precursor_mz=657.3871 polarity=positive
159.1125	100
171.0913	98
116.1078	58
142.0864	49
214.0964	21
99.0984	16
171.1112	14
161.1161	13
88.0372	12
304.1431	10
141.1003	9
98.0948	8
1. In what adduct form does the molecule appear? [2M+H]+
2. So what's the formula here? C18H24N4O2
3. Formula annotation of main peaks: 214.0964 C12H12N3O+, 171.0913 C11H11N2+, 159.1125 C7H15N2O2+, 142.0864 C7H12NO2+, 141.1003 C7H13N2O+, 116.1078 C6H14NO+, 98.0948 C6H12N+
4. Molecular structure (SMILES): CC(NC(=O)N1CCCC(CO)C1)c1cccc(-n2cccn2)c1
5. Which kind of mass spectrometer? Bruker timsTOF Pro 2
6. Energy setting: 60 eV
7. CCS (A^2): 242.8
